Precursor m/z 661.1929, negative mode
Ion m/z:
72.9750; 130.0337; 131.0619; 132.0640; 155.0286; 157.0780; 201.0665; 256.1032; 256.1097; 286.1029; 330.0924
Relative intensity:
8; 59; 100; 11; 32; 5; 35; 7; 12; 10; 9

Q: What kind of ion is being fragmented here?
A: [2M-H]-
Q: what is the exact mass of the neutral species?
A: 331.0991
Q: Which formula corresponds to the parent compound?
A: C16H17N3O3S
Q: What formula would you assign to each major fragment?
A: 286.1029 C15H16N3OS-, 130.0337 C5H8NOS-, 72.9750 C2HOS-
Q: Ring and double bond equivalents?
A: 10
Q: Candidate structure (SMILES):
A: Cc1ccccc1-n1c(SCC(=O)NC2CC2)nc(O)cc1=O
Q: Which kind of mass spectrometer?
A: Bruker timsTOF Pro 2
Q: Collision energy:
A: 60 eV
Q: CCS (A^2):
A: 256.0
